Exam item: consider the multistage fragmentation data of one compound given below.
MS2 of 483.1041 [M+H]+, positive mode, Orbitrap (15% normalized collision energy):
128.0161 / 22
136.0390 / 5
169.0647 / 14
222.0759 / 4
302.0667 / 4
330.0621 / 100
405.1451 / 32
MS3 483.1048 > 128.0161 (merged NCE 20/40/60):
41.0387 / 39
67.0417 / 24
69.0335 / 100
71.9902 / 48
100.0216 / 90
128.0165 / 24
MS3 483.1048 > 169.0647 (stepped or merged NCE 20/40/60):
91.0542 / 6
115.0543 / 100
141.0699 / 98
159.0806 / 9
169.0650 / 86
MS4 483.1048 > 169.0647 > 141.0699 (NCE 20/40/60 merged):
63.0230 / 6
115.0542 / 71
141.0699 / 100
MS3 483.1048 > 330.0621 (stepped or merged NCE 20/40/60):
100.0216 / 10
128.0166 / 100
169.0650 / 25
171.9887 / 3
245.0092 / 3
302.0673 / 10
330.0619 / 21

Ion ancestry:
C24H23N2O5S2+ -(C19H17NO4S)-> C5H6NOS+
C24H23N2O5S2+ -(C12H14N2O4S2)-> C12H9O+ -(CO)-> C11H9+
C24H23N2O5S2+ -(C7H7NO3)-> C17H16NO2S2+
{"formula": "C24H22N2O5S2", "smiles": "S1C(=S)N(CCCC(=O)Nc2ccc(C(=O)O)c(O)c2)C(=O)C1=CC(C)=Cc1ccccc1"}
